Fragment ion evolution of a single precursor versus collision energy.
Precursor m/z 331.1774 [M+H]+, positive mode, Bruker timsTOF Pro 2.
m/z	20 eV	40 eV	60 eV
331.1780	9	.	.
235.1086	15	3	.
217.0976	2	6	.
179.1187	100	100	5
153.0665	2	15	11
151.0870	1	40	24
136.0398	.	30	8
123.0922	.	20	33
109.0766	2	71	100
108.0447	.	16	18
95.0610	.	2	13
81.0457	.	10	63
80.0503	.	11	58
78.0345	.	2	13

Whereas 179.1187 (C10H15N2O+) is the most intense fragment under gentle conditions, 109.0766 (C6H9N2+) prevails under harsh ones.
Anyone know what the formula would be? C17H22N4O3. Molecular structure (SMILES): CCn1cc(C2OCCCC2NC(=O)c2ccn(C)c(=O)c2)cn1.
